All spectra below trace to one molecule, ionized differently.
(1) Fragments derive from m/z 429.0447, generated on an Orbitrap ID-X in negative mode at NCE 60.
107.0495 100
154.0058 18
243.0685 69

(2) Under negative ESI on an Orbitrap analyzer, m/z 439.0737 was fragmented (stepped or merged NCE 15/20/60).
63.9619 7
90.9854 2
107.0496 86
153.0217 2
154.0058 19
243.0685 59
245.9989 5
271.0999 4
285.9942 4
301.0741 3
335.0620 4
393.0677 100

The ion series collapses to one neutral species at 394.0753 from 429.0447 as [M+Cl]-; 394.0755 from 439.0737 as [M+HCOO]-.
- MolecularFormula: C18H19ClN2O4S
- Give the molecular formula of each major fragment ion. from the [M+HCOO]- precursor, 393.0677 C18H18ClN2O4S-, 243.0685 C14H12ClN2-, 154.0058 C7H5ClNO-, 107.0496 C7H7O-, 63.9619 O2S-
- Any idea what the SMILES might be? Cc1cccc(OCC(=O)Nc2ccc(Cl)c(N3CCCS3(=O)=O)c2)c1
